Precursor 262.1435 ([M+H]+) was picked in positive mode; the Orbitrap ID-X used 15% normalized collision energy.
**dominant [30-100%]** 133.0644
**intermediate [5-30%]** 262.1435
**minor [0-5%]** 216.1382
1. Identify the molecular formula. C15H19NO3
2. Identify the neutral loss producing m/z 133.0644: C6H11NO2
3. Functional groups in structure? carboxylic acid, amide, benzene ring, piperidine
4. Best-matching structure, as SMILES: Cc1cccc(C(=O)N2CCCCC2C(=O)O)c1C
5. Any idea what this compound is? 1-(2,3-DIMETHYLBENZOYL)PIPERIDINE-2-CARBOXYLIC ACID
